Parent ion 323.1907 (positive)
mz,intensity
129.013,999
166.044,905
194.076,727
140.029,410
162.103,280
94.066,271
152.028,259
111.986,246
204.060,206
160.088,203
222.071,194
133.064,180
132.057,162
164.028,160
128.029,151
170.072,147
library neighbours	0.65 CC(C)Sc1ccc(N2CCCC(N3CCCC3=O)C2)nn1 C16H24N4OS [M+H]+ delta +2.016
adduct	[M+H]+
formula	C16H26N4OS
smiles	CCCNC(=O)C1CCCN(c2ccc(SC(C)C)nn2)C1
name	1-[6-(propan-2-ylsulfanyl)pyridazin-3-yl]-N-propylpiperidine-3-carboxamide
instrument	Bruker timsTOF Pro 2
collision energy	60 eV
ccs	182.4
